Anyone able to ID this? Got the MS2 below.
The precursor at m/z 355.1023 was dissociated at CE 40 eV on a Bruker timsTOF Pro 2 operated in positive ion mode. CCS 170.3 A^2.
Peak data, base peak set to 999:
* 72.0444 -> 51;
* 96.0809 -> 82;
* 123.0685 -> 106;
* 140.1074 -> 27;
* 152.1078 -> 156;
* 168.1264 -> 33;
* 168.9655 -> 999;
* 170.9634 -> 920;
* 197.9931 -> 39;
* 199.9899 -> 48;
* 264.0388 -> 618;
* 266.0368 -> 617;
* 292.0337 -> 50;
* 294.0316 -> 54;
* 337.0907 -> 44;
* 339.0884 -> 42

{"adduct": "[M+H]+", "formula": "C16H23BrN2O2", "smiles": "C1N(Cc2ccccc2Br)CCCC1(O)CC(=O)N(C)C"}
